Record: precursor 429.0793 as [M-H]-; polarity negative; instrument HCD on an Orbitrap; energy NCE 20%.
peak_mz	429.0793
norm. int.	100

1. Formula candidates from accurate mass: C20H19ClN4O3S (-0.1 ppm), C15H16F2N6O5S (-1.2 ppm), C18H15FN6O4S (+1.5 ppm), C15H22ClF2N2O6P (-1.5 ppm), C15H25Cl2F4O3P (+2.6 ppm); 160 CHNOPSFCl formulas within 5 ppm
2. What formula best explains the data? C20H19ClN4O3S
3. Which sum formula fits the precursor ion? C20H18ClN4O3S-
4. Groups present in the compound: amide, aniline nitrogen, benzene ring, piperazine, furan, thiazole, aryl chloride
5. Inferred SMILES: C1CN(C(=O)Cc2csc(NC(=O)c3ccco3)n2)CCN1c1cccc(Cl)c1
